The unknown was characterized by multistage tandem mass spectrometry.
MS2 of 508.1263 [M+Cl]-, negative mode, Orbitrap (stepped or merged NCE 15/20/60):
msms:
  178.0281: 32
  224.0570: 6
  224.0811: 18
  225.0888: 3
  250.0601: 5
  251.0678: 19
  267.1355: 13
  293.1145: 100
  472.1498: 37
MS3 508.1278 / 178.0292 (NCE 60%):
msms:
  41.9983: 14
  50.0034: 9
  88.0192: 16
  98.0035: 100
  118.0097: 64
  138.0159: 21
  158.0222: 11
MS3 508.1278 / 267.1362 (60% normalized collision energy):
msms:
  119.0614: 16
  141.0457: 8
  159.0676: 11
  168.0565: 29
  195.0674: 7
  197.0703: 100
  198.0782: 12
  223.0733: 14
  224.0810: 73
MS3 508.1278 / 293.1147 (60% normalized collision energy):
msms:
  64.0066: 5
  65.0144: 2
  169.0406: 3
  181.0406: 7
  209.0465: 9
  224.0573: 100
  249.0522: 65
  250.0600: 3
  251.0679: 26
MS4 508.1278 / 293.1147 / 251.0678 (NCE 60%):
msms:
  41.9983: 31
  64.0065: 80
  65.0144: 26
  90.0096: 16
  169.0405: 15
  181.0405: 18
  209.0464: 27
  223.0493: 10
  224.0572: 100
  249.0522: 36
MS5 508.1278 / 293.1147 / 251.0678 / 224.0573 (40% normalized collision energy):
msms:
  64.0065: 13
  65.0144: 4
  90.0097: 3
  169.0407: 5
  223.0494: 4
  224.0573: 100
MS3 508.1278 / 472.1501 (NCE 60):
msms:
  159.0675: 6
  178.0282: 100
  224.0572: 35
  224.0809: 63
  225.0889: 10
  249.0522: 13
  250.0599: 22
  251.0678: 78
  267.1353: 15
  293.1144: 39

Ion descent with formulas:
C22H19ClF4N7O-, minus C8H4ClF4NO gives C14H15N6-
C22H19ClF4N7O-, minus ClH gives C22H18F4N7O-
1. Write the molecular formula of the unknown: C22H19F4N7O
2. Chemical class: Organoheterocyclic compounds > Azoles > Pyrazoles
3. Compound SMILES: C(C)(C)n1nc(-c2ccc(NC(=O)Nc3cc(C(F)(F)F)ccc3F)cc2)c2c(N)ncnc21
4. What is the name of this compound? AD80
